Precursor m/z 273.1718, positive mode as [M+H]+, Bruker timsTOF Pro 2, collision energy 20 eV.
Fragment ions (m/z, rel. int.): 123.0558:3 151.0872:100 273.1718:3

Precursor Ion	C15H21N4O+
Fragments	151.0872 C8H11N2O+; 123.0558 C6H7N2O+
Formula	C15H20N4O
Rdbe	8
Smiles	c1ccnc(C(C)NC(=O)c2c(C)nn(CC)c2C)c1
Name	1-ethyl-3,5-dimethyl-N-[1-(pyridin-2-yl)ethyl]-1H-pyrazole-4-carboxamide
